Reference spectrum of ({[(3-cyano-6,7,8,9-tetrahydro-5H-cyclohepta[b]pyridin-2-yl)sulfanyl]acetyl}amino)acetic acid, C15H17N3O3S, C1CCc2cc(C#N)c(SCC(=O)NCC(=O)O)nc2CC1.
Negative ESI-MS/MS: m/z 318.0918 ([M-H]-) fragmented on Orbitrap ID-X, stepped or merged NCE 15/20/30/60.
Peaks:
strong (>30%): 90.9853 217.0795 226.0977 318.0897
medium (5-30%): 74.0239 100.0035 171.0912 203.0632 244.1081 274.1010
weak (<5%): 46.9954 187.0866
